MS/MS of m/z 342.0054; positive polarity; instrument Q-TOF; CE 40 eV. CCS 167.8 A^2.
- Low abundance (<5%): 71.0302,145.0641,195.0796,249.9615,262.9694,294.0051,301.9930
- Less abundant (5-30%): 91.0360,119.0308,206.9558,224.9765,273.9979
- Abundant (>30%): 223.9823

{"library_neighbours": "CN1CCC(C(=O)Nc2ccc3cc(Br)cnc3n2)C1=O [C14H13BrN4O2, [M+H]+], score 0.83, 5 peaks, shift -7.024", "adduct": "[M+H]+", "neutral_mass": "340.9975", "formula": "C13H10BrF2N3O", "smiles": "C1C(C(=O)Nc2ccc3cc(Br)cnc3n2)C1C(F)F"}
